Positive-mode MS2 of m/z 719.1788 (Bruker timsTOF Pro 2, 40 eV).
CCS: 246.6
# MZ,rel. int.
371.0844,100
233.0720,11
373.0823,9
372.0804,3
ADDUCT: [2M+Na]+
FORMULA: C17H17FN2O3S
FRAGMENTS: 233.0720 C10H14N2NaOS+
GROUPS: amide, phenol, benzene ring, thiophene, aryl fluoride
SMILES: O=C(c1cccs1)N1CCCN(C(=O)c2c(O)cccc2F)CC1
NAME: 3-fluoro-2-[4-(thiophene-2-carbonyl)-1,4-diazepane-1-carbonyl]phenol
